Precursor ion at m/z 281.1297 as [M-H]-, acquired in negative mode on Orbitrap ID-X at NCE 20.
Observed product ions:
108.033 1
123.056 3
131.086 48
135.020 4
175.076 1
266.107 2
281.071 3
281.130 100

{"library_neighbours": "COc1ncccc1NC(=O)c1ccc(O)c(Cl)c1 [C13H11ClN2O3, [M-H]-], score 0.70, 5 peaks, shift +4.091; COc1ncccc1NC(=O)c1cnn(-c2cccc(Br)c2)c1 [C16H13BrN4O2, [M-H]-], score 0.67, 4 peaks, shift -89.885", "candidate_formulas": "C17H18N2O2 (+0.5 ppm), C14H22ClF3 (+2.7 ppm), C12H19ClN6 (+3.6 ppm); 11 CHNOPSFCl formulas within 5 ppm", "formula": "C17H18N2O2", "groups": "amide; methoxy; benzene ring; pyridine", "smiles": "COc1ccc(NC(=O)C(c2ccccc2)C2CC2)cn1"}
